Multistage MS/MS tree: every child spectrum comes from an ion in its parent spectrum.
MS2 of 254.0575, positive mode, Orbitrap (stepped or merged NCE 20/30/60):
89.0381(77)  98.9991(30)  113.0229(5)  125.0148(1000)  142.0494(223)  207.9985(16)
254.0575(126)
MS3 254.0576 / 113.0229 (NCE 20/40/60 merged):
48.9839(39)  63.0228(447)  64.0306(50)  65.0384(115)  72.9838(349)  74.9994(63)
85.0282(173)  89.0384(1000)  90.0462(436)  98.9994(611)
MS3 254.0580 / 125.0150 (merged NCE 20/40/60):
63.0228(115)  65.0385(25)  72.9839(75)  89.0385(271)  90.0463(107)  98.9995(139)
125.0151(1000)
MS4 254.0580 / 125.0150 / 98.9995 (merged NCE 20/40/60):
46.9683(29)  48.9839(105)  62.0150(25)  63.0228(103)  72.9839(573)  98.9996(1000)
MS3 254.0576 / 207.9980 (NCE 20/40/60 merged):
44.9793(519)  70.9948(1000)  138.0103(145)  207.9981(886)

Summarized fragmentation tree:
C12H13ClNO3+, minus C7H8ClN gives C5H5O3+
C12H13ClNO3+, minus C5H7NO3 gives C7H6Cl+, minus C2H2 gives C5H4Cl+
Adduct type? [M+H]+
From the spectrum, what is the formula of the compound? C12H12ClNO3
Give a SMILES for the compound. O=C(O)C1CC(=O)N(Cc2ccc(Cl)cc2)C1
